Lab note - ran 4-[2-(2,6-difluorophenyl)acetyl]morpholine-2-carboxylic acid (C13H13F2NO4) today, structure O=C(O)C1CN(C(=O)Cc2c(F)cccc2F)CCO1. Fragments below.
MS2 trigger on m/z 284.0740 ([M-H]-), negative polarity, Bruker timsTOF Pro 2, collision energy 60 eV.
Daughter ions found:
Product m/z	RA
107.030	0.11
114.035	0.05
127.036	0.72
130.051	1.00
134.041	0.30
149.029	0.26
153.017	0.05
CCS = 184.6
